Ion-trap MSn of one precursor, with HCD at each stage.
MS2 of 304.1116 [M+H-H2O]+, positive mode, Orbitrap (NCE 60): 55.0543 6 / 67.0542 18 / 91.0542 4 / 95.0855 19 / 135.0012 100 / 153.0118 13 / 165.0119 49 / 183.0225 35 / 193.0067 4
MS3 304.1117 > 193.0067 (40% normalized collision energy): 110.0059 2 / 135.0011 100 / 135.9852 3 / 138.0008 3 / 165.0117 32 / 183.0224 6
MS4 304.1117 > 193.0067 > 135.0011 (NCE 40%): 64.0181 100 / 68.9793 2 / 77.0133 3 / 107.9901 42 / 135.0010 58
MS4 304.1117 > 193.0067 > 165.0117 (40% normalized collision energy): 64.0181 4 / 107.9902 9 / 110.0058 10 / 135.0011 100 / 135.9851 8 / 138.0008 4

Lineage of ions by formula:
C15H18N3O2S+ -(C7H13N)-> C8H5N2O2S+ -(C2H2O2)-> C6H3N2S+
C15H18N3O2S+ -(C7H13N)-> C8H5N2O2S+ -(CO)-> C7H5N2OS+
FORMULA: C15H19N3O3S
SMILES: O=C(Cn1cnc2sccc2c1=O)NCC1(O)CCCCC1
